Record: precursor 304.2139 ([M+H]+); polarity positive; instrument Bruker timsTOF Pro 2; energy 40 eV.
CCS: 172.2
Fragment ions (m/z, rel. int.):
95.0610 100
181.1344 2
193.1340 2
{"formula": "C16H25N5O", "smiles": "CCn1nccc1C1OCCCC1CNCc1cnn(C)c1"}
